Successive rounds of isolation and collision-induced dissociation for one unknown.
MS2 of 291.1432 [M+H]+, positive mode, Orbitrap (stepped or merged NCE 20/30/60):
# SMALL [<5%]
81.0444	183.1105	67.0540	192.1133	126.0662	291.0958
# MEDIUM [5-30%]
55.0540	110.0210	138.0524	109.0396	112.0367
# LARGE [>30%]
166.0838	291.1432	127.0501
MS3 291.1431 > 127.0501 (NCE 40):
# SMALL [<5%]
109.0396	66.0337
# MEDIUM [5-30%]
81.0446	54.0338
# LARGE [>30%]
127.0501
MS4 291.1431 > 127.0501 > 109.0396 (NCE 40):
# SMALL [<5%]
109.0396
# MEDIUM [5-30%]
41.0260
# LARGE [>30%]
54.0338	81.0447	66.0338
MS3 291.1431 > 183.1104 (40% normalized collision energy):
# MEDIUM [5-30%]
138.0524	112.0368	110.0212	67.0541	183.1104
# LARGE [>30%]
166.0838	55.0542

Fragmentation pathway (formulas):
C12H18F3N4O+ -(C5H4N2O)-> C7H14F3N2+
Q: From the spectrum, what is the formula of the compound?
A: C12H17F3N4O
Q: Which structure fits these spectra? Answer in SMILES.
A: c1(C)ncc(C(=O)NC2CCN(CC(F)(F)F)CC2)[nH]1
Q: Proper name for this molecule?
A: 2-methyl-N-[1-(2,2,2-trifluoroethyl)piperidin-4-yl]-1H-imidazole-4-carboxamide
